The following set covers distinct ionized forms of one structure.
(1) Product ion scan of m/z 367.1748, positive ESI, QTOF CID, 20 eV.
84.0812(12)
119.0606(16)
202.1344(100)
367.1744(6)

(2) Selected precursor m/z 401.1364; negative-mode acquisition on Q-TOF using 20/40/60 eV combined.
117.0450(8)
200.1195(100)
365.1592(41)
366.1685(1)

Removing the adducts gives 366.1675 from 367.1748 as [M+H]+, 366.1670 from 401.1364 as [M+Cl]-.
1. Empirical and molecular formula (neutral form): C18H21F3N4O
2. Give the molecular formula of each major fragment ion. from the [M+H]+ precursor, 202.1344 C12H16N3+, 119.0606 C7H7N2+, 84.0812 C5H10N+
3. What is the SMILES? O=C(NC1CC(C(F)(F)F)C1)N1CCCCC1c1nc2ccccc2[nH]1
4. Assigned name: 2-(1H-1,3-benzodiazol-2-yl)-N-[3-(trifluoromethyl)cyclobutyl]piperidine-1-carboxamide
